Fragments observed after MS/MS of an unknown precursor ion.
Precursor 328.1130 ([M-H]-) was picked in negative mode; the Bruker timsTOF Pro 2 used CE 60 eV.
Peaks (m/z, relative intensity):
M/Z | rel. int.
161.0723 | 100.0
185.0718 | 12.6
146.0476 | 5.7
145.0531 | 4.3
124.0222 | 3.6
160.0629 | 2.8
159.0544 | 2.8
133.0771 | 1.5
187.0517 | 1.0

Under [M-H]-, neutral M equals 328.1130 + 1.0073 = 329.1203 Da.
Accurate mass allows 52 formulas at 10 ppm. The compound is C17H19N3O2S (+1.5 ppm, 10 rings plus double bonds).
Product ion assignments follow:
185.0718 C11H9N2O-, loss of C6H9NOS
161.0723 C9H9N2O-, loss of C8H9NOS
145.0531 C9H7NO-, loss of C8H11N2OS
124.0222 C6H6NS-, loss of C11H12N2O2
Bond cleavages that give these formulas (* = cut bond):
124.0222 *c1cnc(C2CC2)s1
Pretty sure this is CC(=O)Nc1c(C)ccc(NC(=O)c2cnc(C3CC3)s2)c1C - formula checks out as C17H19N3O2S.
